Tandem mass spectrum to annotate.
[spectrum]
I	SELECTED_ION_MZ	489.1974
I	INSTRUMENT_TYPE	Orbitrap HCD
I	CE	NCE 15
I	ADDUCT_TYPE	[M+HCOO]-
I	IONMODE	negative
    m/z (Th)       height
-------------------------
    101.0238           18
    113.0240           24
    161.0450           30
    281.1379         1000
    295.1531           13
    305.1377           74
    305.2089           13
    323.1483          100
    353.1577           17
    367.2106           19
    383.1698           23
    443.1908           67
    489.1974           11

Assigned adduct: [M+HCOO]-. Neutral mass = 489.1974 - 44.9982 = 444.1992 Da.
The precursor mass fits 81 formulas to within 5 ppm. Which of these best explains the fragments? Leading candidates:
C15H25FN10O5 -0.3 ppm, 100%
C21H32O10 -0.8 ppm, 98%
C17H37ClN4O3S2 -0.8 ppm, 99%
C16H29N8O5P -1.5 ppm, 100%
C17H29ClN8O4 -1.9 ppm, 100%
Parsimony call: C21H32O10 (-0.8 ppm, RDBE 6) beats C15H25FN10O5, which covers the fragments equally but needs more heteroatom kinds.
Annotated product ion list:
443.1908 C21H31O10-, loss of formic acid from the adduct (CH2O2)
323.1483 C17H23O6-, loss of C5H10O6
305.1377 C17H21O5-, loss of C5H12O7
281.1379 C15H21O5-, loss of C7H12O7
Pieces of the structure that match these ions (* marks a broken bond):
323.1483 *C(O)C(*)OC(=O)C=C(C)C=CC1(O)C2(C)COC1(C)CC(O)C2
281.1379 *OC(=O)C=C(C)C=CC1(O)C2(C)COC1(C)CC(O)C2
Result: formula C21H32O10, SMILES CC(C=CC1(O)C2(C)COC1(C)CC(O)C2)=CC(=O)OC1OC(CO)C(O)C(O)C1O
Can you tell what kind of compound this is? Lipids and lipid-like molecules > Prenol lipids > Sesquiterpenoids
